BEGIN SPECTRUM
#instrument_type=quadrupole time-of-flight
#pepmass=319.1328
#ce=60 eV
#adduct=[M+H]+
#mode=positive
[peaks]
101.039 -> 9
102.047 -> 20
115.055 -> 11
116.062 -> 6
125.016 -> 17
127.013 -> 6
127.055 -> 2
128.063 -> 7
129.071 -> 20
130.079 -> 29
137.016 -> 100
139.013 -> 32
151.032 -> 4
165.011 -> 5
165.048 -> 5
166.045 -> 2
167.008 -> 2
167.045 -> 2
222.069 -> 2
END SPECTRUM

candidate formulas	C19H20F2S (+0.5 ppm), C16H19ClN4O (+2.5 ppm), C12H24ClFO6 (+3.1 ppm), C19H15FN4 (-8.0 ppm); 55 CHNOPSFCl formulas within 10 ppm
formula	C16H19ClN4O
fragments	137.016 C8H6Cl+; 130.079 C10H10+; 129.071 C10H9+; 128.063 C10H8+; 125.016 C7H6Cl+; 115.055 C9H7+; 102.047 C8H6+; 101.039 C8H5+
groups	amide, benzene ring, aryl chloride
smiles	O=C(NCCCn1cncn1)C1(c2cccc(Cl)c2)CCC1
